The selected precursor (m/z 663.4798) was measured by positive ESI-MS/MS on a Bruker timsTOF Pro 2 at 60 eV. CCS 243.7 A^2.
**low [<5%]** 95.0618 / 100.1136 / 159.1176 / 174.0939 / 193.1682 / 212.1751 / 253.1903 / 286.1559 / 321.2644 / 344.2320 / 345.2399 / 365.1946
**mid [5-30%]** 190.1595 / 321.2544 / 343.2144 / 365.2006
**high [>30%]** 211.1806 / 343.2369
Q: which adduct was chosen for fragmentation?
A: [2M+Na]+
Q: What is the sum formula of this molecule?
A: C19H32N2O2
Q: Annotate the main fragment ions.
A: 211.1806 C12H23N2O+
Q: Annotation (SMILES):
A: C=C(C)CC(C)C(=O)N1CCCCCCNC(=O)C2CCCC21
